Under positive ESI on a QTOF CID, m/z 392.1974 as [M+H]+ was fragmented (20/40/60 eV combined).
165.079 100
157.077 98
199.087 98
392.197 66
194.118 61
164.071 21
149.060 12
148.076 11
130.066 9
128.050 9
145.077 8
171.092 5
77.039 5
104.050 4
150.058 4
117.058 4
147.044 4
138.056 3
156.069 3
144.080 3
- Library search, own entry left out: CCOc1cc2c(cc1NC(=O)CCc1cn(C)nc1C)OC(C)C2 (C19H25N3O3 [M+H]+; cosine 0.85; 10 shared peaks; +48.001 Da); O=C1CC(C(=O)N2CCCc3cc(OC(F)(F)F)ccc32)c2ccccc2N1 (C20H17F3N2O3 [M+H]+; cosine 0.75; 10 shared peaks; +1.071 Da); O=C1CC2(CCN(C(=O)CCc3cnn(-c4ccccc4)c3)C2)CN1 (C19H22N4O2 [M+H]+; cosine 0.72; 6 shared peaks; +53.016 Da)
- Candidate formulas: C23H25N3O3 (+1.4 ppm), C17H27F2N3O5 (-4.5 ppm), C15H32ClF2N3O2S (+7.5 ppm); 80 CHNOPSFCl formulas within 10 ppm
- State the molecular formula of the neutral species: C23H25N3O3
- Diagnostic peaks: 77.039 = phenyl
- Name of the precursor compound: N-(5-ethoxy-2-methyl-2,3-dihydro-1-benzofuran-6-yl)-3-(1-phenyl-1H-pyrazol-4-yl)propanamide
- Which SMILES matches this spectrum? CCOc1cc2c(cc1NC(=O)CCc1cnn(-c3ccccc3)c1)OC(C)C2
